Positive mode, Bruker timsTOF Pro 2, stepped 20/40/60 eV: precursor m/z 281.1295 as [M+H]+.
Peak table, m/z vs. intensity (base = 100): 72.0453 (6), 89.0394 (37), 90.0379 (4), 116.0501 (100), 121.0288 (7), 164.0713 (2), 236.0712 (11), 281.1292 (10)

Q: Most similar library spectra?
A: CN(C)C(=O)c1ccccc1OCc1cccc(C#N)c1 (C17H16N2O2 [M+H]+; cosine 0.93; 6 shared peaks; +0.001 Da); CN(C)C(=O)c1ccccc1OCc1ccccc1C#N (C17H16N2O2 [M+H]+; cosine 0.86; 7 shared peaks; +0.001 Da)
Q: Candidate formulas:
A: C17H16N2O2 (+3.7 ppm), C11H18F2N2O4 (-4.4 ppm), C14H20N2O2S (-8.3 ppm), C12H16F4N2O (+8.4 ppm); 23 CHNOPSFCl formulas within 10 ppm
Q: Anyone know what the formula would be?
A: C17H16N2O2
Q: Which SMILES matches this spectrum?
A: CN(C)C(=O)c1ccccc1OCc1ccc(C#N)cc1
Q: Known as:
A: 2-[(4-cyanophenyl)methoxy]-N,N-dimethylbenzamide
